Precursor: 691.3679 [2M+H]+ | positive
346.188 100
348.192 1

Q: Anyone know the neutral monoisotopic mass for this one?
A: 345.1801
Q: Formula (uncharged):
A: C17H23N5O3
Q: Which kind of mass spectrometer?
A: Bruker timsTOF Pro 2
Q: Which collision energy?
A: 20 eV
Q: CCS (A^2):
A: 257.2
